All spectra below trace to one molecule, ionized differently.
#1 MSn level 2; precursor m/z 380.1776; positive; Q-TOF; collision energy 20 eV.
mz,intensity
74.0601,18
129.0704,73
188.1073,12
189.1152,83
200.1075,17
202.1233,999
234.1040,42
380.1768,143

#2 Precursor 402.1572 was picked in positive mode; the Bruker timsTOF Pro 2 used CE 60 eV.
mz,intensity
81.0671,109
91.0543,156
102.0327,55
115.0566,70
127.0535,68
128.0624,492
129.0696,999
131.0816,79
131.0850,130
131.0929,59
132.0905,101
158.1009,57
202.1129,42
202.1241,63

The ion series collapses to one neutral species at 379.1703 from 380.1776 as [M+H]+, 379.1680 from 402.1572 as [M+Na]+.
{"formula": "C22H22FN3O2", "fragments": "from the [M+H]+ precursor, 234.1040 C12H13FN3O+; 189.1152 C12H15NO+; 129.0704 C10H9+", "smiles": "Fc1cccc(Cc2noc(CN3CCOC4(CCc5ccccc54)C3)n2)c1"}
